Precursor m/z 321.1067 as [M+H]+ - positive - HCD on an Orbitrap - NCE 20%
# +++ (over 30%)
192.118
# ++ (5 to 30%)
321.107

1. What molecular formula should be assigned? C16H17FN2O2S
2. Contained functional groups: carboxylic acid, tertiary amine, benzene ring, pyrrolidine, thiazole, aryl fluoride
3. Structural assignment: O=C(O)c1csc(CN2CCCC2Cc2ccc(F)cc2)n1
